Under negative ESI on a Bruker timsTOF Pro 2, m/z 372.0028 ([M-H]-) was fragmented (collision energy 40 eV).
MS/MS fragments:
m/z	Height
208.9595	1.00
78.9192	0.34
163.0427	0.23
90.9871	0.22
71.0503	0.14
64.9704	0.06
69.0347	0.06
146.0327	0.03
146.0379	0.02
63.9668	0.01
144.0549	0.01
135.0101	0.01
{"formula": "C13H16BrN3O3S", "groups": "aniline nitrogen; sulfonamide; pyridine; aryl bromide", "smiles": "N(c1ncc2[nH]ccc2c1Br)S(=O)(=O)CCOCC1CC1", "name": "N-{4-bromo-1H-pyrrolo[2,3-c]pyridin-5-yl}-2-(cyclopropylmethoxy)ethane-1-sulfonamide"}
